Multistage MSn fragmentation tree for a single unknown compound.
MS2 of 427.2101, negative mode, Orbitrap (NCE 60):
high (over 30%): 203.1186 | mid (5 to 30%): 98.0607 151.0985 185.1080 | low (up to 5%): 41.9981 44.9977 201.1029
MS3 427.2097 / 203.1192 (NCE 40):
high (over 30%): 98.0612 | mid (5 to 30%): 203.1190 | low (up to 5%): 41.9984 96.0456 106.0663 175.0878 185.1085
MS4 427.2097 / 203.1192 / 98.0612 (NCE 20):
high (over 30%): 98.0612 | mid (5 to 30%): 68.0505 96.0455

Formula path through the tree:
C21H27N6O4-, minus C9H12N4O3 gives C12H15N2O-, minus C7H7N gives C5H8NO-
Adduct: [M+HCOO]-. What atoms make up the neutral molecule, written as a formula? C20H26N6O2. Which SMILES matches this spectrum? c1cc(CN2CCCCC2=O)cc(NC(=O)NC2CCc3nnc(C)n3C2)c1.
